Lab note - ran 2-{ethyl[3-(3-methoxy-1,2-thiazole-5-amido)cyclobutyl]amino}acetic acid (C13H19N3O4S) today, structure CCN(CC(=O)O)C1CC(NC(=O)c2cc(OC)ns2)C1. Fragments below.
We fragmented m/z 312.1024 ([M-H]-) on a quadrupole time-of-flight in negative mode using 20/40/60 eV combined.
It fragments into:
medium (5-30%)	81.975 [C3NS-]	102.055 [C4H8NO2-]	114.001 [C4H4NOS-]	154.087 [C8H12NO2-]
strong (>30%)	197.093 [C9H13N2O3-]	312.102 [C13H18N3O4S-]
Ion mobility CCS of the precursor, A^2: 193.9
